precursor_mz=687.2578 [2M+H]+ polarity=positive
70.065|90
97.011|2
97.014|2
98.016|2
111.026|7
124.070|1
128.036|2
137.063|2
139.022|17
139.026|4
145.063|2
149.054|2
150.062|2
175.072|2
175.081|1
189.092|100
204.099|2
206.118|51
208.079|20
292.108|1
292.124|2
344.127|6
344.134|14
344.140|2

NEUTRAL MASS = 343.1242
FORMULA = C19H21NO3S
SMILES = C1CCN(C(=O)CCc2ccsc2)C1c1cccc2c1OCCO2
INSTRUMENT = Bruker timsTOF Pro 2
COLLISION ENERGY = 60 eV
CCS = 252.6
